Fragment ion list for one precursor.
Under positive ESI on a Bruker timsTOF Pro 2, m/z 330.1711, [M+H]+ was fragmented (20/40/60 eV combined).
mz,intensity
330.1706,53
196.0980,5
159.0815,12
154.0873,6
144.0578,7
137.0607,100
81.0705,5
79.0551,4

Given [M+H]+, one obtains M = 330.1711 - 1.0073 = 329.1638 Da.
Tolerance 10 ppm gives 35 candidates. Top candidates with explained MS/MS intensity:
C12H23N7O2S +1.3 ppm, 97%
C19H23NO4 +3.4 ppm, 100%
C13H24N5O3P +6.5 ppm, 100%
C12H20FN7O3 +8.1 ppm, 100%
Tied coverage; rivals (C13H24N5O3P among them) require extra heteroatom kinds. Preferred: C19H23NO4, +3.4 ppm, RDBE 9.
Fragment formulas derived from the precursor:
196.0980 C10H14NO3+, loss of C9H10O
159.0815 C11H11O+, loss of C8H13NO3
154.0873 C8H12NO2+, loss of C11H12O2
144.0578 C10H8O+, loss of C9H16NO3
137.0607 C8H9O2+, loss of C11H15NO2
81.0705 C6H9+, loss of C13H15NO4
79.0551 C6H7+, loss of C13H17NO4
Q: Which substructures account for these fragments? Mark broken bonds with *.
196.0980 *C(O)CN(*)C(=O)c1cc(C)c(CC)o1
154.0873 *N(*)C(=O)c1cc(C)c(CC)o1
137.0607 *C(=O)c1cc(C)c(CC)o1
79.0551 *c1cccc(*)c1
Correct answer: CCc1oc(C(=O)N2CC(O)CC2c2cccc(OC)c2)cc1C with formula C19H23NO4
